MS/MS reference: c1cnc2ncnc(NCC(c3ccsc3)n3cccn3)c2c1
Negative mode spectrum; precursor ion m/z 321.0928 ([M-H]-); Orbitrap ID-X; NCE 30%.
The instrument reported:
- high: 67.030 [C3H3N2-],145.051 [C7H5N4-],321.092 [C16H13N6S-]
- mid: 82.995 [C4H3S-],158.059 [C8H6N4-],163.033 [C8H7N2S-],253.055 [C13H9N4S-]
